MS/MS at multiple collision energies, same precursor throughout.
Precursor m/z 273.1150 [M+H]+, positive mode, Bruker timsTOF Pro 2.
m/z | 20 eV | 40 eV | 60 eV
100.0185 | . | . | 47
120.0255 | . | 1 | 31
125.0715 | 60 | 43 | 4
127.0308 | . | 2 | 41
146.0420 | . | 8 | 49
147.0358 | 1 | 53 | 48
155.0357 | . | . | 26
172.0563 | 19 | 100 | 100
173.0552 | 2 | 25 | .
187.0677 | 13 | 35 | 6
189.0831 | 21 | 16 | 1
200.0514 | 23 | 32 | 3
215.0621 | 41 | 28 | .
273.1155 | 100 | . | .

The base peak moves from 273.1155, C14H14FN4O+, at the lowest energy to 172.0563, C11H7FN+, at the highest.
{"fragments": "215.0621 C12H8FN2O+, 189.0831 C11H10FN2+, 187.0677 C11H8FN2+, 172.0563 C11H7FN+, 147.0358 C8H4FN2+, 146.0420 C9H5FN+, 125.0715 C6H9N2O+, 120.0255 C7H3FN+", "formula": "C14H13FN4O", "smiles": "Cc1noc(C2CCN(c3cccc(F)c3C#N)C2)n1"}
